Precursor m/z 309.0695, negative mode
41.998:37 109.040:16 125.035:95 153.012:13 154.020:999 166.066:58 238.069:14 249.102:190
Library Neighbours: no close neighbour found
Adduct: [M-H]-
Neutral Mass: 310.0776
Formula: C17H14N2O2S
Fragments: 154.020 C6H6N2OS-; 41.998 CNO-
Class: Benzenoids / Naphthalenes
Groups: ketone, thioether, benzene ring, pyrimidine
Smiles: c1(SCC(=O)c2cccc3ccccc23)nc(=O)cc(C)[nH]1
Instrument: Orbitrap ID-X
Collision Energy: 30% (normalized)
